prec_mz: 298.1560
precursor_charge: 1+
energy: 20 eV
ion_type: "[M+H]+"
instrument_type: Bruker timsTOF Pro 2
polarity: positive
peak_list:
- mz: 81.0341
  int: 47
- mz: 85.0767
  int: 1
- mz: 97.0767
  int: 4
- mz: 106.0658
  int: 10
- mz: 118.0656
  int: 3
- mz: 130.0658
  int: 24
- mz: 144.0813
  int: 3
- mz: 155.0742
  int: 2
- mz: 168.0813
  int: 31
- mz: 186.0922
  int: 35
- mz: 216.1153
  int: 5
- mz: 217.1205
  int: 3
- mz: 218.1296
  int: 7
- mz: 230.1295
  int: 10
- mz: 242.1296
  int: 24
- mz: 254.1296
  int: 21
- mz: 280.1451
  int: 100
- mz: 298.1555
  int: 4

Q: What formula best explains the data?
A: C17H19N3O2
Q: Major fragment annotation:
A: 280.1451 C17H18N3O+; 254.1296 C15H16N3O+; 230.1295 C13H16N3O+; 186.0922 C12H12NO+; 168.0813 C12H10N+; 130.0658 C9H8N+; 106.0658 C7H8N+; 81.0341 C5H5O+
Q: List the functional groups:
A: amide, aniline nitrogen, nitrile, benzene ring, furan
Q: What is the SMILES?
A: CN(CCC#N)C(=O)CN(Cc1ccco1)c1ccccc1
